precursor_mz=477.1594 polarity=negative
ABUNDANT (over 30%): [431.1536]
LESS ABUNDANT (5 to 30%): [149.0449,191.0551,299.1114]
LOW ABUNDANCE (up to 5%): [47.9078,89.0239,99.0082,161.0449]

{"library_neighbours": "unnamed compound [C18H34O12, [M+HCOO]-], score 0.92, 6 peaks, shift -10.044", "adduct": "[M+HCOO]-", "formula": "C19H28O11", "fragments": "431.1536 C19H27O11-; 299.1114 C14H19O7-; 149.0449 C5H9O5-", "class": "Carbohydrates and carbohydrate conjugates", "smiles": "OCC1OC(OCCc2ccc(O)cc2)C(OC2OCC(O)(CO)C2O)C(O)C1O", "name": "Darendoside A", "main_family": "Lamiaceae", "instrument": "Orbitrap ID-X", "collision_energy": "20% (normalized)"}
